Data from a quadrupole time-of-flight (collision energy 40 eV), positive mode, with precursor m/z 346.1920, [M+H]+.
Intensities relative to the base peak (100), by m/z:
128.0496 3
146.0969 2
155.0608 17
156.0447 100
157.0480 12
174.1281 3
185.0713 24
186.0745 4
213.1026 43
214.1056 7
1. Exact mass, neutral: 345.1841
2. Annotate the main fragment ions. 213.1026 C13H13N2O+, 185.0713 C11H9N2O+, 156.0447 C10H6NO+, 155.0608 C10H7N2+
3. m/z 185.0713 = C11H9N2O+
4. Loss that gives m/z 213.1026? C9H11N
5. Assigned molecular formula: C22H23N3O
6. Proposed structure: O=C(NCCCN1CCc2ccccc2C1)c1cccc2cccnc12
